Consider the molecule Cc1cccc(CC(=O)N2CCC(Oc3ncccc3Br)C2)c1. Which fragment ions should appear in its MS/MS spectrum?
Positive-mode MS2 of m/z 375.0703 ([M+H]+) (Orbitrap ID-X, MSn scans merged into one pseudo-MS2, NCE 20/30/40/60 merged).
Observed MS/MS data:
Product m/z: 70.065,202.123,105.070,173.955,375.070,243.013,79.054
rel. int.: 100,34,22,12,12,2,2
